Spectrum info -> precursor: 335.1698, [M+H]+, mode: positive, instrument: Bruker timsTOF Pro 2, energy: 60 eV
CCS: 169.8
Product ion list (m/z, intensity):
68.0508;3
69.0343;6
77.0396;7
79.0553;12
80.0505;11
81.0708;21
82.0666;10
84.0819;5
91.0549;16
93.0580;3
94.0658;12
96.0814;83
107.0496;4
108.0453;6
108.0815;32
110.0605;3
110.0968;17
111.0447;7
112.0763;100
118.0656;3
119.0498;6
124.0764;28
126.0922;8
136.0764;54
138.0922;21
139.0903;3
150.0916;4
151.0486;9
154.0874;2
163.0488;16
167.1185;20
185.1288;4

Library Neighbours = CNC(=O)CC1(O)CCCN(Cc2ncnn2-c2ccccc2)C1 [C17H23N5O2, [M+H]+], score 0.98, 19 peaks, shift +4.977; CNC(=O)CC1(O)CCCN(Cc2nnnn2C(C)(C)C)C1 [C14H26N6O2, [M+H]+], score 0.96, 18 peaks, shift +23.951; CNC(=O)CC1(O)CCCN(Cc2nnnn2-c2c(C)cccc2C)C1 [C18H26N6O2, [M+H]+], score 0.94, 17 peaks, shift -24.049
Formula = C14H21F3N4O2
Fragments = 112.0763 C6H10NO+, 96.0814 C6H10N+, 81.0708 C6H9+
Diagnostic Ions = 84.0819 = tetrahydropyridinium (piperidine type)
Smiles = N1(Cc2nccn2CC(F)(F)F)CCCC(O)(CC(=O)NC)C1
Name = 2-(3-hydroxy-1-{[1-(2,2,2-trifluoroethyl)-1H-imidazol-2-yl]methyl}piperidin-3-yl)-N-methylacetamide
